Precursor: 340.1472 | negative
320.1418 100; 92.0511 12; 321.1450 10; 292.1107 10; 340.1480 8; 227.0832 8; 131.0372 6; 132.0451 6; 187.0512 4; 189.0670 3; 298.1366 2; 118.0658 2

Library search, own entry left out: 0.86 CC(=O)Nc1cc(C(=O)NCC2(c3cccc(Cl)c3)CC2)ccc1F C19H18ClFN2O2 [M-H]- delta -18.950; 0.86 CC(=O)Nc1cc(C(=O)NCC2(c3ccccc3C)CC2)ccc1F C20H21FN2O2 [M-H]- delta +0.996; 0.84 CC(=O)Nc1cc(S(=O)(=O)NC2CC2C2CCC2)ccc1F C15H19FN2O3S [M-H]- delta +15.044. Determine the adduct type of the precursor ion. [M-H]-. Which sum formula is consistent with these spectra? C19H20FN3O2. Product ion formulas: 320.1418 C19H18N3O2-; 292.1107 C17H14N3O2-; 92.0511 C6H6N-. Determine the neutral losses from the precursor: FH (hydrogen fluoride) to 320.1418. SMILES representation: CC(=O)Nc1cc(C(=O)N2CCC(Nc3ccccc3)C2)ccc1F. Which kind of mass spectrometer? Bruker timsTOF Pro 2. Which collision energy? stepped 20/40/60 eV. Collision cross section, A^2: 180.4.
